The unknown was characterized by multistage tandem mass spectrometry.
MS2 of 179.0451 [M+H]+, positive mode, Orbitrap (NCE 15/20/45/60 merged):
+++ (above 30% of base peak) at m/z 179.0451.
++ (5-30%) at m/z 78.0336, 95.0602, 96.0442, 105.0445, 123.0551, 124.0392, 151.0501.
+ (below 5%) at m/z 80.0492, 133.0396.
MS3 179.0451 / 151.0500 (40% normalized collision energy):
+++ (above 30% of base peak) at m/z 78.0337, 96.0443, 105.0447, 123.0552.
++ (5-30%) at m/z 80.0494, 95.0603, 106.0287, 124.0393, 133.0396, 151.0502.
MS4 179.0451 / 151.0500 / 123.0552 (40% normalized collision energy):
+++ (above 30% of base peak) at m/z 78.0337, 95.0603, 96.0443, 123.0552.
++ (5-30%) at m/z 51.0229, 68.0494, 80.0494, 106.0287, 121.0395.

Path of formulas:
C8H7N2O3+, minus CO gives C7H7N2O2+, minus CO gives C6H7N2O+
1. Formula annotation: C8H6N2O3
2. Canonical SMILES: c1cnc2c(c1C(=O)O)CC(=O)N2
